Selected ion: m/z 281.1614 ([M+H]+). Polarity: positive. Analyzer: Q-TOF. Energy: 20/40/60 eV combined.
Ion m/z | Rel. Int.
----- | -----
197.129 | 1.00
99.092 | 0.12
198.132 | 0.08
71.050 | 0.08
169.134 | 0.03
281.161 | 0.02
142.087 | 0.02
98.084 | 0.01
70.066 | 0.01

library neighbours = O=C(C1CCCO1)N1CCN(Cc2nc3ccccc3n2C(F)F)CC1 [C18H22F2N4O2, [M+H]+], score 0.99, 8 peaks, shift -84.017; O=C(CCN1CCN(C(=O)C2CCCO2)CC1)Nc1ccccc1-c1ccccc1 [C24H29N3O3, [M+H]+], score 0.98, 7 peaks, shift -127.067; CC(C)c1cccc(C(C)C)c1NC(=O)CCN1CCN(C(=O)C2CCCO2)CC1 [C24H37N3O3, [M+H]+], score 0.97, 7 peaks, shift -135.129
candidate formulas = C13H20N4O3 (+2.1 ppm), C11H22F2N4S (+2.9 ppm), C11H25N2O4P (-3.8 ppm), C13H20F4N2 (-7.6 ppm); 12 CHNOPSFCl formulas within 10 ppm
formula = C13H20N4O3
groups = amide; tertiary amine; piperazine
smiles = Cc1noc(CN2CCN(C(=O)C3CCCO3)CC2)n1
